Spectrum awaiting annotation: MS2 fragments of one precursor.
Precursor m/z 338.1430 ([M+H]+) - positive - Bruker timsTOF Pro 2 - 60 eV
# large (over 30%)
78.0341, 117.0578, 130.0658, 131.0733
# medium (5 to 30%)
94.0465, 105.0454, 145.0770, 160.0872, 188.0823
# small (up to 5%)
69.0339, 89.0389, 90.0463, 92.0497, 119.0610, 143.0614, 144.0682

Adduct [M+H]+ -> M = 338.1430 - 1.0073 = 337.1357 Da
Candidates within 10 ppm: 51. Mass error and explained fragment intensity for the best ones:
C17H21ClFN3O 0.0 ppm, 98%
C15H17F2N5O2 +2.1 ppm, 100%
C15H20FN5OS -4.6 ppm, 100%
C18H16FN5O +5.4 ppm, 98%
Candidates C15H17F2N5O2 and C15H20FN5OS share identical fragment coverage; final call C15H17F2N5O2 (+2.1 ppm, RDBE 9).
Interpreting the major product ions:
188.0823 C10H10N3O+, loss of C5H8F2N2O
160.0872 C9H10N3+, loss of C6H8F2N2O2
145.0770 C6H10FN2O+, loss of C9H8FN3O
143.0614 C6H8FN2O+, loss of C9H10FN3O
130.0658 C6H9FNO+, loss of C9H9FN4O
94.0465 C3H6F2N+, loss of C12H12N4O2
92.0497 C6H6N+, loss of C9H12F2N4O2
78.0341 C5H4N+, loss of C10H14F2N4O2
69.0339 C4H5O+, loss of C11H13F2N5O
Fragments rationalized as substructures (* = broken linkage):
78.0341 *c1ccccn1
Solution: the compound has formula C15H17F2N5O2 and SMILES CC1(c2nnc(-c3ccccn3)o2)CN(CC(=O)NCC(F)F)C1.
